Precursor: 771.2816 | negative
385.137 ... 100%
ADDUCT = [2M-H]-
FORMULA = C16H26N4O3S2
FRAGMENTS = 385.137 C16H25N4O3S2-
RDBE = 6
INSTRUMENT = Bruker timsTOF Pro 2
COLLISION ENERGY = 20 eV
CCS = 265.2
